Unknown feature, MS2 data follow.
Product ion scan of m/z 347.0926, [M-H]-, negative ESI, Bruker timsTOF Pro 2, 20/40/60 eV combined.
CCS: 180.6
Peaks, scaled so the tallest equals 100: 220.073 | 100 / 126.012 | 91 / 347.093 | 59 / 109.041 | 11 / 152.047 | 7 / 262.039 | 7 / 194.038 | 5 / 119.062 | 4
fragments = 220.073 C10H10N3O3-, 194.038 C10H9ClNO-, 152.047 C6H6N3O2-, 126.012 C6H5ClN-, 109.041 C5H5N2O-
formula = C16H17ClN4O3
rdbe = 10
smiles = Cn1nc(C(=O)NCCCC(=O)Nc2ccc(Cl)cc2)ccc1=O
